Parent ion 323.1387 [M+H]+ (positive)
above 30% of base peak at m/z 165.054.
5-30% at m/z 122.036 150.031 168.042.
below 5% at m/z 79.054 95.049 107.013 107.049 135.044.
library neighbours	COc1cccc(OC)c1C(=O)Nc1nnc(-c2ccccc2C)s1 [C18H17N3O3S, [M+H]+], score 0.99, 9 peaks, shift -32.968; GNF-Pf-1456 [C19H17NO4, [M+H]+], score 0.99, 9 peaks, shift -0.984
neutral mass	322.1317
formula	C19H18N2O3
diagnostic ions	135.044 = methylenedioxybenzyl or methoxybenzoyl
smiles	COc1cccc(OC)c1C(=O)Nc1ccccc1-n1cccc1
instrument	Orbitrap ID-X
collision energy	NCE 60%
